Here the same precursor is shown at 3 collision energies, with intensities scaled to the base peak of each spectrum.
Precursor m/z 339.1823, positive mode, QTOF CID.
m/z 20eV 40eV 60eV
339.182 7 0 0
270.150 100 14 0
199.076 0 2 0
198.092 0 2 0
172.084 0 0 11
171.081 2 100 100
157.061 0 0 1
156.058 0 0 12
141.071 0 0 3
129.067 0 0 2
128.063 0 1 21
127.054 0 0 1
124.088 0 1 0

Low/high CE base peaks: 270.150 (C17H20NO2+) / 171.081 (C12H11O+).
{"adduct": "[M+H]+", "fragments": "270.150 C17H20NO2+; 171.081 C12H11O+; 128.063 C10H8+", "formula": "C19H22N4O2", "smiles": "COc1ccc2cccc(CC(=O)NC(C)CCn3cncn3)c2c1"}
